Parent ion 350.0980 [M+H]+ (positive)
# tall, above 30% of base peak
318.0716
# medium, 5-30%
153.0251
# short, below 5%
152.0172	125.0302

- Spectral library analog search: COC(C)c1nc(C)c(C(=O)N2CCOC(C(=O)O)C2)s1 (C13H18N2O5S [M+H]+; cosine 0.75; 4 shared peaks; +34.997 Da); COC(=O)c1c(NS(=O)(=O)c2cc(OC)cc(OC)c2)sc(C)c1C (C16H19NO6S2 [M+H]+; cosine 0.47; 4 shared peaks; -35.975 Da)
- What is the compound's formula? C16H16FN3O3S
- What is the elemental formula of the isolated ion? C16H17FN3O3S+
- What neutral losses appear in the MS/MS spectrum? CH4O (methanol) to 318.0716
- 2D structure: COc1cc(-c2noc(-c3sc(C(C)OC)nc3C)n2)ccc1F
- Instrument: Bruker timsTOF Pro 2
- Which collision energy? 20 eV
- CCS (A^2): 185.1
